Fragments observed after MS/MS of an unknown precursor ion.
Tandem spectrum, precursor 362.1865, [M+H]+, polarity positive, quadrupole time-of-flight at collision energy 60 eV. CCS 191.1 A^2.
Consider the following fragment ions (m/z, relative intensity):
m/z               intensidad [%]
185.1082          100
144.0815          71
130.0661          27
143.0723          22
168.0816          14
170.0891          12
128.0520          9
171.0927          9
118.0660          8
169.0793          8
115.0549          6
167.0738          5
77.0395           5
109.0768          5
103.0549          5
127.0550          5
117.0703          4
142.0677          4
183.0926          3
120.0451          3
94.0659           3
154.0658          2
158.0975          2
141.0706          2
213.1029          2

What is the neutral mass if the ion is [M+H]+? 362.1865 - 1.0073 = 361.1792 Da.
Taking C22H23N3O2 from the 56 candidates at 10 ppm (+0.5 ppm error, RDBE 13).
Here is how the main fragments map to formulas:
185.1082 C12H13N2+, loss of C10H11NO2
171.0927 C11H11N2+, loss of C11H13NO2
168.0816 C12H10N+, loss of C10H14N2O2
144.0815 C10H10N+, loss of C12H14N2O2
143.0723 C10H9N+, loss of C12H15N2O2
130.0661 C9H8N+, loss of C13H16N2O2
128.0520 C9H6N+, loss of C13H18N2O2
118.0660 C8H8N+, loss of C14H16N2O2
115.0549 C9H7+, loss of C13H17N3O2
Interpreted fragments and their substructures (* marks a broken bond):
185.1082 *Cc1c(C)nn(-c2ccccc2)c1C
171.0927 *c1c(C)nn(-c2ccccc2)c1C
Answer: 2-(3,5-dimethyl-1-phenyl-1H-pyrazol-4-yl)-1-(3-methyl-3,4-dihydro-2H-1,4-benzoxazin-4-yl)ethan-1-one; C22H23N3O2; Cc1nn(-c2ccccc2)c(C)c1CC(=O)N1c2ccccc2OCC1C
